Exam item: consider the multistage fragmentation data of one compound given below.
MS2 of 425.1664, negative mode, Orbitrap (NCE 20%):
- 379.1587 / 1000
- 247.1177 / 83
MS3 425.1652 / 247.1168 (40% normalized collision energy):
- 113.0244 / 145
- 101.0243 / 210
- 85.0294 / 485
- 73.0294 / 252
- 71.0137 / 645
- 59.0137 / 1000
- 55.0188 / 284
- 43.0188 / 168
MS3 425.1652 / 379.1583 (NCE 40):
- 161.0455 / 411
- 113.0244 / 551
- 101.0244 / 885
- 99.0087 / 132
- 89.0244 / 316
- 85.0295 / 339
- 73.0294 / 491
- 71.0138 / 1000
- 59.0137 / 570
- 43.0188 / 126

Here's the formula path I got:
C17H29O12-, minus C6H10O6 gives C11H19O6-
C17H29O12-, minus CH2O2 gives C16H27O10-
1. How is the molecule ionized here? [M+HCOO]-
2. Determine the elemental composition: C16H28O10
3. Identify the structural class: Carbohydrates and carbohydrate conjugates
4. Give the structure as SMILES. C=CC(C)(C)OC1OC(COC2OCC(O)(CO)C2O)C(O)C(O)C1O
5. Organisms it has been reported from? Glehnia littoralis
